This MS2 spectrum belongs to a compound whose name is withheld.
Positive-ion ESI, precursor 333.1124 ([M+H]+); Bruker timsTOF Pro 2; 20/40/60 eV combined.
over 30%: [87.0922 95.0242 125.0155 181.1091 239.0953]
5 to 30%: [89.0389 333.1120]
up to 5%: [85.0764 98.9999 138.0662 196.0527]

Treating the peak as [M+H]+ leaves a neutral of 333.1124 - 1.0073 = 332.1051 Da.
With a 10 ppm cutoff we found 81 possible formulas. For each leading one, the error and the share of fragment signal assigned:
C14H16N6O2S -1.3 ppm, 100%
C9H17ClN10S +1.3 ppm, 100%
C11H14F2N6O4 +2.0 ppm, 100%
C15H22Cl2N2O2 -2.1 ppm, 100%
C16H17ClN4O2 +3.4 ppm, 100%
Both C16H17ClN4O2 and C14H16N6O2S annotate the same product ions, yet the formula is C16H17ClN4O2 (+3.4 ppm, RDBE 10).
How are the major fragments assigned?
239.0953 C12H16ClN2O+, loss of C4H2N2O
181.1091 C8H13N4O+, loss of C8H5ClO
125.0155 C7H6Cl+, loss of C9H12N4O2; chlorobenzyl
95.0242 C4H3N2O+, loss of C12H15ClN2O
89.0389 C7H5+, loss of C9H13ClN4O2
87.0922 C4H11N2+, loss of C12H7ClN2O2
Q: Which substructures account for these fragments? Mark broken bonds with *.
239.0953 *N1CCN(C(=O)Cc2ccccc2Cl)CC1
181.1091 *N1CCN(C(=O)c2cn[nH]c2)CC1
125.0155 *Cc1ccccc1Cl
95.0242 *C(=O)c1cn[nH]c1
Record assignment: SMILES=O=C(Cc1ccccc1Cl)N1CCN(C(=O)c2cn[nH]c2)CC1; formula=C16H17ClN4O2
Similar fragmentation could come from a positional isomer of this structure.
